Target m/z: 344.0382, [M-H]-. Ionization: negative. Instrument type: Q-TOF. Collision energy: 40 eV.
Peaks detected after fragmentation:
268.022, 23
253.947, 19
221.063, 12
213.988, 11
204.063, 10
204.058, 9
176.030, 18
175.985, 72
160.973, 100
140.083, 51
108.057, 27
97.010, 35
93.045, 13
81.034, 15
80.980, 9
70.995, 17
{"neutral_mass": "345.0453", "formula": "C12H15N3O5S2", "smiles": "COCCn1ccc(NS(=O)(=O)c2cc(C)c(C(=O)O)s2)n1"}
